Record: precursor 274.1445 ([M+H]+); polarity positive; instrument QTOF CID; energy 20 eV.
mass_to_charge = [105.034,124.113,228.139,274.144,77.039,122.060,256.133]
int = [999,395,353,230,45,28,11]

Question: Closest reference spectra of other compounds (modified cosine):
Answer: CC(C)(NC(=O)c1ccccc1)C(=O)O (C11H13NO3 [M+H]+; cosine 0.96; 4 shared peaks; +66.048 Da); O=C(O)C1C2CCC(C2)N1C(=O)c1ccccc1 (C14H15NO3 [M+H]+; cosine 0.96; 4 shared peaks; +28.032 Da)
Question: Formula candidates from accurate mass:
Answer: C7H21FN5O3P (+2.3 ppm), C16H19NO3 (+2.7 ppm), C11H20ClN5O (+5.8 ppm); 14 CHNOPSFCl formulas within 10 ppm
Question: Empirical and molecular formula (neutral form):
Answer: C16H19NO3
Question: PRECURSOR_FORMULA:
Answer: C16H20NO3+
Question: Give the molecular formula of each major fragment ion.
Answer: 228.139 C15H18NO+; 124.113 C8H14N+; 105.034 C7H5O+; 77.039 C6H5+
Question: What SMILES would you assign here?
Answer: C1(C(=O)O)CC2CCCCC2N1C(=O)c1ccccc1
Question: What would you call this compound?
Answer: 1-benzoyl-octahydro-1H-indole-2-carboxylic acid
